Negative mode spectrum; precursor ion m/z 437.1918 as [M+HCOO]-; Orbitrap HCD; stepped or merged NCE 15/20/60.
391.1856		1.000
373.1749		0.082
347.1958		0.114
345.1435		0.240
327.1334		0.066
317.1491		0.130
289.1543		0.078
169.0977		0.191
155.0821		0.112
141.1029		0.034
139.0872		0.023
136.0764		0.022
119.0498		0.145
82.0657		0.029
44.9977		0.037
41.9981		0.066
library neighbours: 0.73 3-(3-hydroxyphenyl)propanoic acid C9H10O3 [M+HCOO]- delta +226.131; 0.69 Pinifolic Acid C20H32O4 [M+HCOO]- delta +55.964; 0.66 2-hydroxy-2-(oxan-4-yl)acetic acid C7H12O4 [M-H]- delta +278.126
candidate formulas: C19H23F3N6 (-0.1 ppm), C21H26F6 (-0.7 ppm), C19H31F2O4P (+2.0 ppm), C20H28N2O6 (-2.9 ppm); 45 CHNOPSFCl formulas within 5 ppm
formula: C20H28N2O6
fragments: 391.1856 C20H27N2O6-; 373.1749 C20H25N2O5-; 347.1958 C19H27N2O4-; 345.1435 C18H21N2O5-; 317.1491 C17H21N2O4-; 169.0977 C8H13N2O2-; 155.0821 C7H11N2O2-; 119.0498 C8H7O-
neutral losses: CH2O2 (formic acid from the adduct) to 391.1856
diagnostic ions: 41.9981 = cyanate
smiles: CCOC(=O)C1OC1C(=O)NC(CC(C)C)C(=O)NCCc1ccc(O)cc1
name: JPM-OEt
